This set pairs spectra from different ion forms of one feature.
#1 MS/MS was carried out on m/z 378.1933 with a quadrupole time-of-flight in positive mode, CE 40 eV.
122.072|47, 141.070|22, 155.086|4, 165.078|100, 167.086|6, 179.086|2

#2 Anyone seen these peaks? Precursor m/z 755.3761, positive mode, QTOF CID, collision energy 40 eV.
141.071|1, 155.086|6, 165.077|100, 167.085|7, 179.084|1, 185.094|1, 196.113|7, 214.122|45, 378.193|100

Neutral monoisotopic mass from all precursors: 377.1860 from 378.1933 as [M+H]+; 377.1844 from 755.3761 as [2M+H]+.
Formula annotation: C21H23N5O2. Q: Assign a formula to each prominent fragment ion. from the [2M+H]+ precursor, 378.193 C21H24N5O2+; 214.122 C14H16NO+; 196.113 C14H14N+; 167.085 C13H11+; 165.077 C7H9N4O+. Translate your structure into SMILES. O=C(NCc1nnc2n1CCC2)N1CC(OCc2cccc3ccccc23)C1.
